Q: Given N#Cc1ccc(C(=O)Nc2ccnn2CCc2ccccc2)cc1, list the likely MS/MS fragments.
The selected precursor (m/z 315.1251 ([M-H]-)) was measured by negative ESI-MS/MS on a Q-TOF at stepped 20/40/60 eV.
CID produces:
tall [above 30% of base peak]: 108.0209 / 211.0624 / 315.1253
medium [5-30%]: 102.0355
Ion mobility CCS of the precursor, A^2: 177.4
